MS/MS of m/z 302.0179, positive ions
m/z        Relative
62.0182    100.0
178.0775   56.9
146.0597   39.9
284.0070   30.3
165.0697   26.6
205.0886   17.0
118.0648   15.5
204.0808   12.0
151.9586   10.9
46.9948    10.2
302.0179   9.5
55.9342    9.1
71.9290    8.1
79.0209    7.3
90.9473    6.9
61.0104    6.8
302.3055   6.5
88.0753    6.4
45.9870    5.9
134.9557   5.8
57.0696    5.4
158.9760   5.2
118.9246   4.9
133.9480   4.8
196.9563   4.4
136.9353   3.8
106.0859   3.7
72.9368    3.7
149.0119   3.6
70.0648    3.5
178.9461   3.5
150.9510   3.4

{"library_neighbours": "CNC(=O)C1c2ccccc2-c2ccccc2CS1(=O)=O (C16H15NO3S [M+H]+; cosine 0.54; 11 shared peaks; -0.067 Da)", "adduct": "[M+H]+", "neutral_mass": "301.0102", "formula": "C15H12BrNO", "smiles": "O=C1Cc2ccccc2C(c2ccc(Br)cc2)N1", "name": "1-(4-bromophenyl)-1,4-dihydro-3(2H)-isoquinolinone", "instrument": "Orbitrap ID-X", "collision_energy": "NCE 45"}
